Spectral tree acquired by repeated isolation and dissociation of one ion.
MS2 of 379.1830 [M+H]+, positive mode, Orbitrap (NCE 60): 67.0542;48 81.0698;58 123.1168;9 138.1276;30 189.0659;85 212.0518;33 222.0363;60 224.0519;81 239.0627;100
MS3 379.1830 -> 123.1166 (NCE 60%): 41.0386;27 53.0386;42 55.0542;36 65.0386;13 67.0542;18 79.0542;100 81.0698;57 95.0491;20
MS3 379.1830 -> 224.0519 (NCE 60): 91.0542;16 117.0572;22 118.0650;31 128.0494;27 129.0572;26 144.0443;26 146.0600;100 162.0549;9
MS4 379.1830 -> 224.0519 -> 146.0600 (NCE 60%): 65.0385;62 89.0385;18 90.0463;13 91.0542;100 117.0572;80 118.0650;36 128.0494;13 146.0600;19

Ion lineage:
C20H25F2N2O3+ -(C11H10F2N2O3)-> C9H15+
C20H25F2N2O3+ -(C9H17NO)-> C11H8F2NO2+ -(C2F2O)-> C9H8NO+
{"formula": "C20H24F2N2O3", "smiles": "CC(C)(O)C1CCC(NC(=O)c2cnc3cc(OC(F)F)ccc3c2)CC1", "name": "HPGDS inhibitor 2"}
